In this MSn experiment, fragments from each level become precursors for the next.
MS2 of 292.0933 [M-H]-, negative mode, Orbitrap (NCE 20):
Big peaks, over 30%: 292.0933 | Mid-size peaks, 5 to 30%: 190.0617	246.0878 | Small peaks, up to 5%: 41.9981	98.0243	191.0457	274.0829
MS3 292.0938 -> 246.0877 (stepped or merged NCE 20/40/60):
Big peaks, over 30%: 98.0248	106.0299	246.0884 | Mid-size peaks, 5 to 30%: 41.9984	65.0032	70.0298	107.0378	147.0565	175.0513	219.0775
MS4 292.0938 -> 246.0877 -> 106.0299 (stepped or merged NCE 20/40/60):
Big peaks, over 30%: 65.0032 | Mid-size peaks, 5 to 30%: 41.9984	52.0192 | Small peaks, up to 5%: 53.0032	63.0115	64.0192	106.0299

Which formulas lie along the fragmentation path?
C13H14N3O5- -(CH2O2)-> C12H12N3O3-
Which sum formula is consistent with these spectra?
C13H15N3O5
Connectivity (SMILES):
Cc1cc(C(=O)NCC(C)(O)C(=O)O)c2c(C)noc2n1
